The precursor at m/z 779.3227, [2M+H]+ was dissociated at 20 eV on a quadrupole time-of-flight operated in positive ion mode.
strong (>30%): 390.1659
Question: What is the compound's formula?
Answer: C19H23N3O6
Question: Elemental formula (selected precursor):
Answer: C38H47N6O12+
Question: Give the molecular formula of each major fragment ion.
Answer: 390.1659 C19H24N3O6+
Question: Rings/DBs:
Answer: 10
